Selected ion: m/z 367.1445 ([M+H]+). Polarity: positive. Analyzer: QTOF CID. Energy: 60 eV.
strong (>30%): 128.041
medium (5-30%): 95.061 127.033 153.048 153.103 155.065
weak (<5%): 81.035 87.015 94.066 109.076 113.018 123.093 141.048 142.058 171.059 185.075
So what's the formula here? C16H22N4O4S
Annotated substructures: amide; methoxy; urea; thioether; furan; imidazole
Proposed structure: COCCn1c(SCC(=O)NC(=O)NCc2ccco2)nc(C)c1C
